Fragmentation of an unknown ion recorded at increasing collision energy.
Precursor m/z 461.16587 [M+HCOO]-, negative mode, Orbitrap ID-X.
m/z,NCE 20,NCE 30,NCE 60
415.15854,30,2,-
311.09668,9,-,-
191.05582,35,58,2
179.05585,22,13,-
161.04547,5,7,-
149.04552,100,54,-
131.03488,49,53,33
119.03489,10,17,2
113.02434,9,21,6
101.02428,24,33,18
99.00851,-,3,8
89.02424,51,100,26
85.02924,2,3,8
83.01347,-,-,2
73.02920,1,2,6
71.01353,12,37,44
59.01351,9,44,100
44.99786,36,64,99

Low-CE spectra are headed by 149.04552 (C5H9O5-); high-CE spectra are headed by 59.01351 (C2H3O2-).
1. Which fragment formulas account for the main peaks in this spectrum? 415.15854 C19H27O10-, 191.05582 C7H11O6-, 179.05585 C6H11O6-, 149.04552 C5H9O5-, 131.03488 C5H7O4-, 119.03489 C4H7O4-, 113.02434 C5H5O3-, 101.02428 C4H5O3-
2. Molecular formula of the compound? C19H28O10
3. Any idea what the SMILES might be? OC1COC(OCC2OC(OCCc3ccccc3)C(O)C(O)C2O)C(O)C1O
4. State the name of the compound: 2-Phenylethyl beta-primeveroside
